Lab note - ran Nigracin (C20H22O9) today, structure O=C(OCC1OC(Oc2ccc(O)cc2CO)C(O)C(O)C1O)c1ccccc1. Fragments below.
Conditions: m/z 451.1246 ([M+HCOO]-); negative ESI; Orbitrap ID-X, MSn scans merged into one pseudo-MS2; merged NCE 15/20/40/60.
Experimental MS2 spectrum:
strong (>30%): 108.0216 [C6H4O2-] 109.0294 [C6H5O2-] 137.0243 [C7H5O3-] 138.0319 [C7H6O3-] 139.0399 [C7H7O3-] 405.1169 [C20H21O9-]
medium (5-30%): 44.9979 [CHO2-] 93.0345 [C6H5O-] 121.0294 [C7H5O2-] 136.0162 [C7H4O3-] 163.0400 [C9H7O3-] 181.0505 [C9H9O4-]
weak (<5%): 81.0345 [C5H5O-] 123.0449 [C7H7O2-] 135.0450 [C8H7O2-] 151.0400 [C8H7O3-] 193.0503 [C10H9O4-] 205.1588 451.1221
